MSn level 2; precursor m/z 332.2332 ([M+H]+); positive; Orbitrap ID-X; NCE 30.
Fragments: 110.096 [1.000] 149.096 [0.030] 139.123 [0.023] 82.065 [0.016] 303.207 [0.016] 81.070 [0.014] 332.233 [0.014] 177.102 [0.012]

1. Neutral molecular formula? C19H29N3O2
2. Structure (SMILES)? CCOCc1ccc(CNC(=O)CNC2CCNC23CCC3)cc1
